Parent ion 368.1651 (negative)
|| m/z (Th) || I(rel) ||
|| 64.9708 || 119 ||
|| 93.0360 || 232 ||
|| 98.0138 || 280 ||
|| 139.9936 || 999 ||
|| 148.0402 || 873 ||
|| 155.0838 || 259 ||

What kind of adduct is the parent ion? [M-H]-
Candidate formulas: C17H27N3O4S (+0.4 ppm), C25H23NO2 (-1.4 ppm), C12H25ClFN7O3 (+8.8 ppm); 61 CHNOPSFCl formulas within 10 ppm
Proposed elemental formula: C17H27N3O4S
Interpreted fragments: 155.0838 C7H11N2O2-; 98.0138 C3H2N2O2-; 93.0360 C6H5O-
Proposed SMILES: CCN(CC)S(=O)(=O)c1ccc(C(=O)N(CC(N)=O)C(C)(C)C)cc1
Identity: 2-{N-tert-butyl-1-[4-(diethylsulfamoyl)phenyl]formamido}acetamide
MS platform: Bruker timsTOF Pro 2
Energy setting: 60 eV
CCS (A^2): 187.6
